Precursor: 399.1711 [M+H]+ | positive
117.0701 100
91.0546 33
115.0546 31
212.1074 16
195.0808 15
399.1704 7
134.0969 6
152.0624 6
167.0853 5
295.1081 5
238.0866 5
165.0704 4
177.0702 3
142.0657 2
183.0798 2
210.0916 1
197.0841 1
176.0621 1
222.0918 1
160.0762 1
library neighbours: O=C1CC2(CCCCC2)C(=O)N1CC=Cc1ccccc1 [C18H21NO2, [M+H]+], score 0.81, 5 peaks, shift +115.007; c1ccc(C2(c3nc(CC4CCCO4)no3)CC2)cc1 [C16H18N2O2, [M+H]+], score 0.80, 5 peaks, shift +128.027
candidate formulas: C17H24ClFN6O2 (+1.2 ppm), C25H22N2O3 (+2.0 ppm), C19H33Cl2FOS (+6.3 ppm), C22H32Cl2S (+9.2 ppm); 116 CHNOPSFCl formulas within 10 ppm
formula: C25H22N2O3
fragments: 212.1074 C14H14NO+; 195.0808 C14H11O+; 117.0701 C9H9+; 115.0546 C9H7+; 91.0546 C7H7+
smiles: O=C(NCC1Cc2ccccc21)C(=O)Nc1cccc(-c2ccc3c(c2)CCO3)c1
name: N-({bicyclo[4.2.0]octa-1,3,5-trien-7-yl}methyl)-N'-[3-(2,3-dihydro-1-benzofuran-5-yl)phenyl]ethanediamide
instrument: Bruker timsTOF Pro 2
collision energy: 20/40/60 eV combined
ccs: 195.8
